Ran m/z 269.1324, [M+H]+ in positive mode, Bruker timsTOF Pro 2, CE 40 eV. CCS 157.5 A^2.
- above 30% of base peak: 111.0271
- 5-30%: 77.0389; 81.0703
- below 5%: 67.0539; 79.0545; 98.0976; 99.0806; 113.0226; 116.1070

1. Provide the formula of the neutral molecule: C13H20N2O2S
2. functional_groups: alcohol, urea, thiophene
3. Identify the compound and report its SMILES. CC(NC(=O)NC1(CO)CCCC1)c1cccs1
